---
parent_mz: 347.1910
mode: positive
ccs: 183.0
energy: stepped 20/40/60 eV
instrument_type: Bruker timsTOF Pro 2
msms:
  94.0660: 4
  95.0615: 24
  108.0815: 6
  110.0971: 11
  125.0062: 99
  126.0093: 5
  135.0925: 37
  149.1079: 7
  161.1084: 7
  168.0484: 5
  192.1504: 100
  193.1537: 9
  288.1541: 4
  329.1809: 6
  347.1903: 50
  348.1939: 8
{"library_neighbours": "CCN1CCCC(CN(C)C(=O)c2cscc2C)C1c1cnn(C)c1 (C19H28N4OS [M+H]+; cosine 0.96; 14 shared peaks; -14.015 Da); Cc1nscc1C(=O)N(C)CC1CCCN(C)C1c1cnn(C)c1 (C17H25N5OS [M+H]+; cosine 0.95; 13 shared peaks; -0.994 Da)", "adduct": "[M+H]+", "neutral_mass": "346.1827", "formula": "C18H26N4OS", "fragments": "192.1504 C11H18N3+, 135.0925 C8H11N2+, 125.0062 C6H5OS+, 110.0971 C7H12N+, 95.0615 C5H7N2+", "groups": "amide, tertiary amine, piperidine, thiophene, pyrazole", "smiles": "Cc1ccc(C(=O)N(C)CC2CCCN(C)C2c2cnn(C)c2)s1"}
